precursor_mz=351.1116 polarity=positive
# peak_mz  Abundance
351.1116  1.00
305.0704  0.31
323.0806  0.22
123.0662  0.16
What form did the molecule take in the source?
[M+H]+
Neutral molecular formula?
C15H18N4O4S
PRECURSOR_FORMULA:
C15H19N4O4S+
SMILES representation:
c1cc(S(=O)(=O)N2CCn3cnnc3C2)cc(C(=O)OCC)c1C
Instrument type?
Orbitrap ID-X
Which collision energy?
20% (normalized)
